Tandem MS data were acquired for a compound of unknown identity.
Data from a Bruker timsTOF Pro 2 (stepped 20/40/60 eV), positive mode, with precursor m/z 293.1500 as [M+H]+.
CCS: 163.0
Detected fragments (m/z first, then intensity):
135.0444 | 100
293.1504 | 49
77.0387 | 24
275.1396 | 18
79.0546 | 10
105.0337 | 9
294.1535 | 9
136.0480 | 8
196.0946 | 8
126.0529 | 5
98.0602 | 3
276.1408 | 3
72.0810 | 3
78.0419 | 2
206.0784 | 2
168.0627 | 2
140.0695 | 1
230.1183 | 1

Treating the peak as [M+H]+ leaves a neutral of 293.1500 - 1.0073 = 292.1427 Da.
23 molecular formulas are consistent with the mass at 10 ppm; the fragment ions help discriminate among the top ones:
C15H20N2O4 +1.4 ppm, 85%
C13H22F2N2OS +2.2 ppm, 28%
C13H17FN6O -7.1 ppm, 24%
C13H19F3N2O2 +9.8 ppm, 26%
Result: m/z 135.0444 explained (C8H7O2+, C15H20N2O4); not explained (C13H22F2N2OS).
C15H20N2O4 (+1.4 ppm, RDBE 7) gives the best fit to the product ions.
Sub-formulas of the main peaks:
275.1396 C15H19N2O3+, loss of water (H2O)
135.0444 C8H7O2+, loss of C7H14N2O2
105.0337 C7H5O+, loss of C8H16N2O3
79.0546 C6H7+, loss of C9H14N2O4
77.0387 C6H5+, loss of C9H16N2O4; phenyl
Fragmentation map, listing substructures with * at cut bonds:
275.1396 *C1(CC(N)=O)CCCN(Cc2cccc3c2OCO3)C1
135.0444 *Cc1cccc2c1OCO2
What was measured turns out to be OC1(CC(N)=O)CCCN(Cc2cccc3c2OCO3)C1, i.e. C15H20N2O4.
